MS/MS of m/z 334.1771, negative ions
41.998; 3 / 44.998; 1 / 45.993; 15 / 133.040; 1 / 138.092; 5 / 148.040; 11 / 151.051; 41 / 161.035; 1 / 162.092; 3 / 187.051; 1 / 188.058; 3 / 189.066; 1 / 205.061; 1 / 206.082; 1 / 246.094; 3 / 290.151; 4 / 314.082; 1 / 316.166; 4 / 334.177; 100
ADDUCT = [M-H]-
CANDIDATE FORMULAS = C15H27F2N3OS (+0.3 ppm), C17H25N3O4 (-0.4 ppm), C12H26ClN7O2 (+2.2 ppm), C11H26N7O3P (+2.7 ppm), C10H22FN9O3 (+4.2 ppm); 14 CHNOPSFCl formulas within 5 ppm
FORMULA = C17H25N3O4
DIAGNOSTIC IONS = 41.998 = cyanate
RDBE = 7
SMILES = Cc1c(NC(=O)C(C)N2CCCC(C(C)O)C2)cccc1[N+](=O)[O-]
INSTRUMENT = Orbitrap ID-X
COLLISION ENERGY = merged NCE 20/45/60
